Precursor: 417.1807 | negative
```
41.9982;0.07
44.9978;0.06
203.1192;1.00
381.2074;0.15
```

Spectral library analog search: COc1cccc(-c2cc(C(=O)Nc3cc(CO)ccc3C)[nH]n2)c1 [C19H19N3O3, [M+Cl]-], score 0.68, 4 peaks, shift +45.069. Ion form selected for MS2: [M+Cl]-. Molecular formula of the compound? C20H26N6O2. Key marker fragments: 41.9982 = cyanate. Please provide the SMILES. C1(NC(=O)Nc2cccc(CN3CCCCC3=O)c2)CCc2nnc(C)n2C1. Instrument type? Orbitrap ID-X. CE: 30% (normalized).
